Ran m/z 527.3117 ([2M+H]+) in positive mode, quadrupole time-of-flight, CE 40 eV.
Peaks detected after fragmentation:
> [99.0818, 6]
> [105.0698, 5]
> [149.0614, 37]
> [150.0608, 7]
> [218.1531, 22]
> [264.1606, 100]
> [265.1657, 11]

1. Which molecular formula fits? C15H21NO3
2. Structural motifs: carboxylic acid; amide; benzene ring
3. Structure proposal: CC(C)(C)CC(=O)NCc1ccc(CC(=O)O)cc1
4. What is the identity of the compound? 2-{4-[(3,3-dimethylbutanamido)methyl]phenyl}acetic acid
